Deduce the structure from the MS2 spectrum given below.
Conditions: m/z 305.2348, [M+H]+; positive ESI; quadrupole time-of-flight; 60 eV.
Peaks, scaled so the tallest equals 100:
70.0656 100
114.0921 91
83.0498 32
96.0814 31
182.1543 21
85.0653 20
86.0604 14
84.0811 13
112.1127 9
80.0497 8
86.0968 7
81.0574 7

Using [M+H]+, the arithmetic 305.2348 - 1.0073 gives 304.2275 Da for M.
A 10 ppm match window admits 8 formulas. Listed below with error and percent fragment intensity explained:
C14H29FN4O2 +0.2 ppm, 98%
C15H33N2O2P -1.5 ppm, 98%
C17H28N4O +4.0 ppm, 100%
C14H32N4OS -7.1 ppm, 98%
C10H25FN10 +9.1 ppm, 74%
Candidate C17H28N4O preferred (+4.0 ppm, RDBE 6); candidates such as C14H29FN4O2 achieve the same coverage only with more heteroatom kinds.
Peak-by-peak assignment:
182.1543 C11H20NO+, loss of C6H9N3
114.0921 C6H12NO+, loss of C11H17N3
112.1127 C7H14N+, loss of C10H15N3O
96.0814 C6H10N+, loss of C11H19N3O
85.0653 C5H9O+, loss of C12H20N4
84.0811 C5H10N+, loss of C12H19N3O
83.0498 C5H7O+, loss of C12H22N4
80.0497 C5H6N+, loss of C12H23N3O
70.0656 C4H8N+, loss of C13H21N3O
Product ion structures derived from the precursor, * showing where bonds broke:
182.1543 *CN(CC1CCCO1)C1CCCC1
114.0921 *CN(*)CC1CCCO1
112.1127 *CN(C*)C1CCCC1
85.0653 *CC1CCCO1
Candidate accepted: Cn1c(CN(CC2CCCO2)C2CCCC2)nnc1C1CC1, C17H28N4O.
